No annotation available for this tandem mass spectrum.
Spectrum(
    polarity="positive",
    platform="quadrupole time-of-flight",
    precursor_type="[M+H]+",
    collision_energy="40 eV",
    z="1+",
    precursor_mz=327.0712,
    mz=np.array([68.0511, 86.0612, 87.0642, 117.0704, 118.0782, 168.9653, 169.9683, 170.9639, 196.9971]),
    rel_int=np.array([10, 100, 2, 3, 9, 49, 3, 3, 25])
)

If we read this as [M+H]+, the neutral should be 327.0712 - 1.0073 = 326.0639 Da.
Elemental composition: C14H19BrN2O2, +2.9 ppm, RDBE 6.
Consistent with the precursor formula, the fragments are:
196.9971 C9H10Br+, loss of C5H10N2O2
168.9653 C7H6Br+, loss of C7H14N2O2
118.0782 C9H10+, loss of C5H10BrN2O2
86.0612 C4H8NO+, loss of C10H12BrNO
68.0511 C4H6N+, loss of C10H14BrNO2
Formula C14H19BrN2O2 - structure CC(Cc1ccc(Br)cc1)NC(=O)C1CC(O)CN1.
